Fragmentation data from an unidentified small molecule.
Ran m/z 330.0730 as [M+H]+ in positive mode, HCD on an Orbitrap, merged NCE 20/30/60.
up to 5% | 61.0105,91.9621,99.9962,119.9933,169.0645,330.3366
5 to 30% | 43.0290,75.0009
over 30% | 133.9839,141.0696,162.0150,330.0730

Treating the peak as [M+H]+ leaves a neutral of 330.0730 - 1.0073 = 329.0657 Da.
formula_candidates=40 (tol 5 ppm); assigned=C16H15N3OS2; error=+0.2 ppm; rdbe=11
Main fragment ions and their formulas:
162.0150 C4H8N3S2+, loss of C12H8O
141.0696 C11H9+, loss of C5H7N3OS2
133.9839 C2H4N3S2+, loss of C14H12O
99.9962 C2H2N3S+, loss of C14H14OS
61.0105 C2H5S+, loss of C14H11N3OS
Substructures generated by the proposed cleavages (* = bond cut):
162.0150 *Nc1nnc(SCC)s1
141.0696 *Cc1cccc2ccccc12
133.9839 *Nc1nnc(S*)s1
99.9962 *Nc1nnc(*)s1
Assigned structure CCSc1nnc(NC(=O)Cc2cccc3ccccc23)s1; molecular formula C16H15N3OS2.
